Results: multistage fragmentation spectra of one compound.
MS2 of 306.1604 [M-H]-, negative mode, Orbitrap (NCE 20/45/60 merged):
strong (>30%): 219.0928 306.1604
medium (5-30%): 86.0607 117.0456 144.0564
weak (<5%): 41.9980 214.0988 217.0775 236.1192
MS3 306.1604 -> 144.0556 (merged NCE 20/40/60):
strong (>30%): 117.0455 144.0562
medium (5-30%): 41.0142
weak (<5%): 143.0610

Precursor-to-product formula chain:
C19H20N3O- -(C11H14O)-> C8H6N3-
- Assigned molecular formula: C19H21N3O
- What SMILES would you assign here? CC(C)C(=O)NC(Cc1ccccc1)c1nc2ccccc2[nH]1
- Name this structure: N-[1-(1H-benzimidazol-2-yl)-2-phenylethyl]-2-methylpropanamide
